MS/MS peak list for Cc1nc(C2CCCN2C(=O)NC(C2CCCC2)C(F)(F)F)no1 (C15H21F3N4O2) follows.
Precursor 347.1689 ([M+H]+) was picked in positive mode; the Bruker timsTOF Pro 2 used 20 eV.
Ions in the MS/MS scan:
180.0771;100% C8H10N3O2+,154.0978;57% C7H12N3O+,70.0659;35% C4H8N+,138.0666;27% C6H8N3O+,347.1696;27% C15H22F3N4O2+
263.1370;13% C12H18F3N2O+
Collision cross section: 176.2
